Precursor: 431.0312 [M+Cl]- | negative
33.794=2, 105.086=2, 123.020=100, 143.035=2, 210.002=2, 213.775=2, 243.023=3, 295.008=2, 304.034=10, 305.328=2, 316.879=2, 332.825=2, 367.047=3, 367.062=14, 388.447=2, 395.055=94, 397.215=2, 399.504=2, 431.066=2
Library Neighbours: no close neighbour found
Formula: C15H11F3N6O2S
Precursor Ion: C15H11ClF3N6O2S-
Neutral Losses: ClH (hydrogen chloride) to 395.055
Groups: amide; benzene ring; thiazole; aryl fluoride
Smiles: n1nn(CC(N)=O)cc1C(=O)Nc1nc(-c2c(F)cc(F)cc2F)c(C)s1
Instrument: Bruker timsTOF Pro 2
Collision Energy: 20 eV
Ccs: 204.7
